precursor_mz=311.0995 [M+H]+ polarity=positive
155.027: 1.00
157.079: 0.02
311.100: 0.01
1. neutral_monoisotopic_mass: 310.0922
2. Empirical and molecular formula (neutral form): C13H18N4OS2
3. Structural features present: amide, thioether, imidazole, thiazole
4. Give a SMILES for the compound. Cn1ccnc1SCC(=O)Nc1nc(C(C)(C)C)cs1
5. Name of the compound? N-(4-tert-butyl-1,3-thiazol-2-yl)-2-[(1-methyl-1H-imidazol-2-yl)sulfanyl]acetamide
6. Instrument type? Orbitrap ID-X
7. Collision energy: NCE 20
